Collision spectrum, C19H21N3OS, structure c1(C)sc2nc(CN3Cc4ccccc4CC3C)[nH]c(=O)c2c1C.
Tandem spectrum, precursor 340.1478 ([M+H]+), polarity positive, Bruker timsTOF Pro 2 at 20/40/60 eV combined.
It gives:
mz_values = { 91.0553,116.0629,129.0708,131.0864,138.0380,151.0332,160.1126,166.0330,193.0438,236.0861,340.1486 };
intensity_values = { 11.4,3.0,3.1,31.3,2.6,3.3,60.7,37.1,33.4,2.5,100.0 };
assignment = ["C7H7+","C9H8+","C10H9+","C10H11+","","C7H7N2S+","C11H14N+","","C9H9N2OS+","C11H14N3OS+","C19H22N3OS+"]
CCS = 183.7
